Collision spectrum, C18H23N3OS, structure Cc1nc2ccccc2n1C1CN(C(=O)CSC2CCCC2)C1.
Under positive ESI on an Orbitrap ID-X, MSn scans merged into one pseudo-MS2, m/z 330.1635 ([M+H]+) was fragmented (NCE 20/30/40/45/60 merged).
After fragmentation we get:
330.1634:100[C18H24N3OS+] 259.0903:17[C14H15N2OS+] 159.0917:38[C10H11N2+] 133.0760:20[C8H9N2+] 133.0105:5 126.0371:44[C6H8NS+] 99.0261:14[C5H7S+] 97.0105:15[C5H5S+] 93.0571:16 92.0494:7 91.0541:4 82.0650:6[C5H8N+] 67.0542:9[C5H7+] 67.0416:5[C4H5N+] 65.0385:10 56.0495:52[C3H6N+]
